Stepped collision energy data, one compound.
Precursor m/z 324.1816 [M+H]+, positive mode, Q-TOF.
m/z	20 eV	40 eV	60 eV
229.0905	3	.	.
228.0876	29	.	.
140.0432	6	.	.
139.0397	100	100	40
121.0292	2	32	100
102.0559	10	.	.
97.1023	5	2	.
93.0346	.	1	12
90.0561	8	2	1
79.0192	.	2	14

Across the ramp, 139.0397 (C7H7O3+) is the base peak at the low end and 121.0292 (C7H5O2+) at the high end.
{"fragments": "228.0876 C10H14NO5+; 139.0397 C7H7O3+; 121.0292 C7H5O2+; 102.0559 C4H8NO2+; 93.0346 C6H5O+; 79.0192 C5H3O+", "formula": "C17H25NO5", "smiles": "Cc1oc(CN(C)C(=O)COC2CCCC(C)C2)cc1C(=O)O"}
